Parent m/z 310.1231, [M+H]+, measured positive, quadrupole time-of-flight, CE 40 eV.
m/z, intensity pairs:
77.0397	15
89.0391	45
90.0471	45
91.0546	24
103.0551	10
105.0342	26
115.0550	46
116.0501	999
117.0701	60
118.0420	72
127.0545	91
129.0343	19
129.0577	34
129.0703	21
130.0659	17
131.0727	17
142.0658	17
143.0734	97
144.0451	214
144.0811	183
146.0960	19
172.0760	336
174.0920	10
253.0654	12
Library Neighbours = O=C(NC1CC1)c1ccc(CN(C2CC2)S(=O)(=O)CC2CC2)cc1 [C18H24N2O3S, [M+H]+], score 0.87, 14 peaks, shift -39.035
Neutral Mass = 309.1147
Candidate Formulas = C14H16F5NO (+2.0 ppm), C14H19N3O3S (+3.6 ppm), C9H20ClN7OS (+6.4 ppm); 39 CHNOPSFCl formulas within 10 ppm
Formula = C14H19N3O3S
Smiles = NS(=O)(=O)N(Cc1ccc(C(=O)NC2CC2)cc1)C1CC1
Name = N-cyclopropyl-4-{[cyclopropyl(sulfamoyl)amino]methyl}benzamide
